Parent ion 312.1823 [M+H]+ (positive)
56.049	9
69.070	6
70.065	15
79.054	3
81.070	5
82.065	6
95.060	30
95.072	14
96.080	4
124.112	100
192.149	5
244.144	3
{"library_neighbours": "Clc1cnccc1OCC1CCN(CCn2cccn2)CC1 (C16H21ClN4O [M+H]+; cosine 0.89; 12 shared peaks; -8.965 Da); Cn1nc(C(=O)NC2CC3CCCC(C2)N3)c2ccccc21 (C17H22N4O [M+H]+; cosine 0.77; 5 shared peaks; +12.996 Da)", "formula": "C17H21N5O", "groups": "tertiary amine, nitrile, pyridine, piperidine, pyrazole", "smiles": "N#Cc1ccnc(OCC2CCN(CCn3cccn3)CC2)c1", "instrument": "Orbitrap ID-X", "collision_energy": "60% (normalized)"}
